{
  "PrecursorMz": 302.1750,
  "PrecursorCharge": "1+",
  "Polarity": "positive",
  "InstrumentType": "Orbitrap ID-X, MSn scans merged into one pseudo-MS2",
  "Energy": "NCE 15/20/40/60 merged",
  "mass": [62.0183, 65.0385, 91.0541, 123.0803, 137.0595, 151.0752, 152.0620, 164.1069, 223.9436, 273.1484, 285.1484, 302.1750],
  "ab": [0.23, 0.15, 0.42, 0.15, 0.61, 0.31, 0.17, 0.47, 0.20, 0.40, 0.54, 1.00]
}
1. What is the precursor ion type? [M+H]+
2. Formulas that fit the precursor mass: C18H23NO3 (-0.2 ppm), C16H25F2NS (+0.5 ppm), C8H21F2N7O3 (+1.1 ppm); 12 CHNOPSFCl formulas within 5 ppm
3. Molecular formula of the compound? C18H23NO3
4. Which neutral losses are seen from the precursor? H3N (ammonia) to 285.1484
5. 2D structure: COC1=CCC2=C(CCNC2Cc2ccc(O)c(OC)c2)C1
